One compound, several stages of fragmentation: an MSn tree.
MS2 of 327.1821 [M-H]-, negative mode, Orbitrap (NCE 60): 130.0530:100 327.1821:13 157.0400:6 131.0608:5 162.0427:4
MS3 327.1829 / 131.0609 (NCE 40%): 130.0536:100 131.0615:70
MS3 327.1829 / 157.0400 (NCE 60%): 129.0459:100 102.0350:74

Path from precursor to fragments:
C18H23N4O2-, minus C10H16N2O2 gives C8H7N2-
C18H23N4O2-, minus C9H18N2O gives C9H5N2O-
Formula: C18H24N4O2
Smiles: CCN1CCC2OCCN(C(=O)Cc3ccc4cn[nH]c4c3)C2C1
